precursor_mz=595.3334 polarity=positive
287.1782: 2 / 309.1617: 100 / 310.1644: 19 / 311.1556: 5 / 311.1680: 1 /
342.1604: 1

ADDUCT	[2M+Na]+
NEUTRAL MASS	286.1715
FORMULA	C14H26N2O2S
INSTRUMENT	Bruker timsTOF Pro 2
COLLISION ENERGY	stepped 20/40/60 eV
CCS	245.9
